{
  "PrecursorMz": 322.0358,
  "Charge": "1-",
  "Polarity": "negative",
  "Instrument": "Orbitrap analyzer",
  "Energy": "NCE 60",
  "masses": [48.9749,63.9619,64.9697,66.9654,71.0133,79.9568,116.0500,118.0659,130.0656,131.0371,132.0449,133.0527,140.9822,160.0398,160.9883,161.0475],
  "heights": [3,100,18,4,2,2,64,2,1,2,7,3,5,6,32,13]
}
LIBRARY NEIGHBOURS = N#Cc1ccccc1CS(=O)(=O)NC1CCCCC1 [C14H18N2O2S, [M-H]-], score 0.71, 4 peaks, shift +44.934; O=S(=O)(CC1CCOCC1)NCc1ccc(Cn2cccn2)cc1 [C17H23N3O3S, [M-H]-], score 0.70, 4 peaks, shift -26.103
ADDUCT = [M-H]-
NEUTRAL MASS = 323.0439
FORMULA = C12H12F3NO4S
SMILES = O=C(O)c1ccc2c(c1)CCN2S(=O)(=O)CCC(F)(F)F
